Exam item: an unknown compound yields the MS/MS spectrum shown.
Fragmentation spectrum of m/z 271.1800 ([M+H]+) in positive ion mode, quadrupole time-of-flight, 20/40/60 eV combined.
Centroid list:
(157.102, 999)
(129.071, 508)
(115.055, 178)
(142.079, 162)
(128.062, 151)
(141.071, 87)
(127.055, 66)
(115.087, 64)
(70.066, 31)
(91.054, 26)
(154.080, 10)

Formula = C17H22N2O
Groups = amide, secondary amine, benzene ring
Smiles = O=C(CNC1CC1)NC1CC2CCCc3cccc1c32
